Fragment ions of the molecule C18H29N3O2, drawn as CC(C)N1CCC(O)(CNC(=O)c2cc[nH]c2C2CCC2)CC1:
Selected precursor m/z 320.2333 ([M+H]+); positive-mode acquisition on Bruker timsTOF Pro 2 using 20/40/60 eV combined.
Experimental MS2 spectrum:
{"mzs": [120.045, 148.077, 320.234, 302.223, 155.155, 231.150, 173.166, 92.051],
 "intensities": [100, 83, 69, 36, 10, 8, 7, 7]}
